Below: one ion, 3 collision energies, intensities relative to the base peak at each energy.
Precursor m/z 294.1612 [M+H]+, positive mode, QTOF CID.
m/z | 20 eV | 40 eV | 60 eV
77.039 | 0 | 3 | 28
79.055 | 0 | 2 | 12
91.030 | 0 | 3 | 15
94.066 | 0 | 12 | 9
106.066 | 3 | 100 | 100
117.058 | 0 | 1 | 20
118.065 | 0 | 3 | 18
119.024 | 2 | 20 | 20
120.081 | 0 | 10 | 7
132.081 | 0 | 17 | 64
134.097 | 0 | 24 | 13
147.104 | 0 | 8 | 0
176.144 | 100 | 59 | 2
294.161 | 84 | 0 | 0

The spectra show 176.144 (C12H18N+) as the strongest signal at low energy, with 106.066 (C7H8N+) taking its place at high energy.
{"formula": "C18H19N3O", "smiles": "c1ccc2c(c1)C(CC)(CC)CN2C(=O)c1cc(C#N)c[nH]1"}
